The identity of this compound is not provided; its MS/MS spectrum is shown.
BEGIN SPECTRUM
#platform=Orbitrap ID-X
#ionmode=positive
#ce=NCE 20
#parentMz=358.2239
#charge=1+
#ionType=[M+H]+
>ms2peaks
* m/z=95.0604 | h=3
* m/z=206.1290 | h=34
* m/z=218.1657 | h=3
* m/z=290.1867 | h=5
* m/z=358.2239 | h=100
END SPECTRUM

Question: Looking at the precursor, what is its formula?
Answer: C19H28N5O2+
Question: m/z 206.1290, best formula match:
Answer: C11H16N3O+
Question: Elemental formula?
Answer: C19H27N5O2
Question: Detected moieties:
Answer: amide, pyrrolidine, pyrazole
Question: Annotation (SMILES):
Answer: CC(C(=O)N1CCC(COc2ccc(C(C)(C)C)nn2)C1)n1cccn1
